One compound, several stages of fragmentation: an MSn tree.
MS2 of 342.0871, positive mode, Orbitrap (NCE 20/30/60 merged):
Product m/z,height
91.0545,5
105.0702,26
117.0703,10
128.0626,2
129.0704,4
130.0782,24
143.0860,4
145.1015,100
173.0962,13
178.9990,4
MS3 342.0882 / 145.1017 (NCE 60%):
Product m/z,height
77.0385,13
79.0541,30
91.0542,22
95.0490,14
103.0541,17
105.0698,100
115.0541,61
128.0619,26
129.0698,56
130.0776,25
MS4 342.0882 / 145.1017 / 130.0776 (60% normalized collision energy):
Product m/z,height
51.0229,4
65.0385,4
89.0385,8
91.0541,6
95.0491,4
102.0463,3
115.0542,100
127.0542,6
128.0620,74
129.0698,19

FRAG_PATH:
C15H15F3N3OS+, minus C4H2F3N3OS gives C11H13+, minus CH3 gives C10H10+
Adduct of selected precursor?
[M+H]+
Formula:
C15H14F3N3OS
Report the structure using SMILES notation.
Cc1cc(C)cc(C2(C(=O)Nc3nnc(C(F)(F)F)s3)CC2)c1
Name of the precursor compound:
1-(3,5-dimethylphenyl)-N-[5-(trifluoromethyl)-1,3,4-thiadiazol-2-yl]cyclopropane-1-carboxamide
